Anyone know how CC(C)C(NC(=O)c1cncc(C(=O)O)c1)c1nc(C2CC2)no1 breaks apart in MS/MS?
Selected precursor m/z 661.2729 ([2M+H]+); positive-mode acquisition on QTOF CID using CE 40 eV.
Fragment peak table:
m/z	intensité (%)	attribution
150.0194	8	C7H4NO3+
165.1027	8	C9H13N2O+
221.0921	25	C11H13N2O3+
331.1404	100	C16H19N4O4+
